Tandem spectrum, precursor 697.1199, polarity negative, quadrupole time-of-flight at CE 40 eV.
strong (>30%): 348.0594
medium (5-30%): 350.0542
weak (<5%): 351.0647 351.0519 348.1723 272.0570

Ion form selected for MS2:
[2M-H]-
Q: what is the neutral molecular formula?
C16H16ClN3O2S
